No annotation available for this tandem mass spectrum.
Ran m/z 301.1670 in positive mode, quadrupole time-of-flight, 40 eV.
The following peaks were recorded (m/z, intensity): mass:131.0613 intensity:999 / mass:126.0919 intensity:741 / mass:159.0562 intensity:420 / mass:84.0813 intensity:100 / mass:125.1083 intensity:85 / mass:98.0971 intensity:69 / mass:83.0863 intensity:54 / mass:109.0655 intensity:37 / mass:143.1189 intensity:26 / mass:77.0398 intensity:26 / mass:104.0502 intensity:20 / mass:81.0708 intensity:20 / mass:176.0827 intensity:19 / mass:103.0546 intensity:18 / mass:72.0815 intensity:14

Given [M+H]+, one obtains M = 301.1670 - 1.0073 = 300.1597 Da.
For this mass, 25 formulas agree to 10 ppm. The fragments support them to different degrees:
C9H20N10S +1.4 ppm, 52%
C16H20N4O2 +3.7 ppm, 99%
C9H17FN10O +8.8 ppm, 83%
C21H20N2 -9.7 ppm, 52%
Top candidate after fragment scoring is C16H20N4O2 at +3.7 ppm with RDBE 9.
Product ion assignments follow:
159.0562 C9H7N2O+, loss of C7H14N2O
131.0613 C8H7N2+, loss of C8H14N2O2
126.0919 C7H12NO+, loss of C9H9N3O
125.1083 C7H13N2+, loss of C9H8N2O2
98.0971 C6H12N+, loss of C10H9N3O2
84.0813 C5H10N+, loss of C11H11N3O2; tetrahydropyridinium (piperidine type)
83.0863 C6H11+, loss of C10H10N4O2
For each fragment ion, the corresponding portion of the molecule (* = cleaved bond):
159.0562 *C(=O)Cc1ccc2cn[nH]c2c1
131.0613 *Cc1ccc2cn[nH]c2c1
126.0919 *C1CCC(=O)NC1(C)C
Solution: N-(2,2-dimethyl-6-oxopiperidin-3-yl)-2-(1H-indazol-6-yl)acetamide (C16H20N4O2), SMILES CC1(C)NC(=O)CCC1NC(=O)Cc1ccc2cn[nH]c2c1.
